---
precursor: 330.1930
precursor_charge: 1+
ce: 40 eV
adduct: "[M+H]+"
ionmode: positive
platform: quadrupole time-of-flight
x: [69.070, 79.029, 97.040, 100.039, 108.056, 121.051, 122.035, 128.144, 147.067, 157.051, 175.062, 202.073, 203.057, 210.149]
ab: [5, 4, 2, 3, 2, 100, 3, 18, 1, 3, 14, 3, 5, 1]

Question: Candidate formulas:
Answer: C12H26F3N5S (-1.1 ppm), C17H23N5O2 (+1.7 ppm), C13H29ClFN3O3 (-7.4 ppm), C10H28FN7S2 (+7.8 ppm), C12H21F2N9 (-9.3 ppm); 26 CHNOPSFCl formulas within 10 ppm
Question: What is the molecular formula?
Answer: C17H23N5O2
Question: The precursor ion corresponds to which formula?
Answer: C17H24N5O2+
Question: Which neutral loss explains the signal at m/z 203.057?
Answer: C8H17N
Question: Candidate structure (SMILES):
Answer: C(Cc1nc(-c2ncccn2)no1)C(=O)N1CC(C)CCCC1C
